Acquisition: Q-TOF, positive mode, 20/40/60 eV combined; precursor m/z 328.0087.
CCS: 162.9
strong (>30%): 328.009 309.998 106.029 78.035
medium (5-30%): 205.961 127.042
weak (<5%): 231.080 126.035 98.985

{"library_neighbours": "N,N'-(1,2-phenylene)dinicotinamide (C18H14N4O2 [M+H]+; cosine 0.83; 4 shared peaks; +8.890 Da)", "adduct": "[M+H]+", "formula": "C15H10BrN3O", "precursor_ion": "C15H11BrN3O+", "neutral_losses": "H2O (water) to 309.998", "rdbe": "12", "groups": "amide, benzene ring, pyridine, aryl bromide", "smiles": "O=C(Nc1ccc(Br)c2cccnc12)c1cccnc1"}
